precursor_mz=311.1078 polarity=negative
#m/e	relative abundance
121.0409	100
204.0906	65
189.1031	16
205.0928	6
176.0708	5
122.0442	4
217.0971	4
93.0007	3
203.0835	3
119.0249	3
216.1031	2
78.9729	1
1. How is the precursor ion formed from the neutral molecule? [M-H]-
2. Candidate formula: C14H20N2O4S
3. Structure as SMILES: CCS(=O)(=O)Nc1ccc(NC(=O)C2CC2C)cc1OC
4. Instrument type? Bruker timsTOF Pro 2
5. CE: 40 eV
6. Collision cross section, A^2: 176.4
